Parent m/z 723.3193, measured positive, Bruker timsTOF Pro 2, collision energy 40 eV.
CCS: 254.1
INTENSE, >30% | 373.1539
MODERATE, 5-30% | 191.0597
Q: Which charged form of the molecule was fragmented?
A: [2M+Na]+
Q: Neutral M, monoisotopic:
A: 350.1642
Q: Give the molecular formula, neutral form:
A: C18H23FN2O4
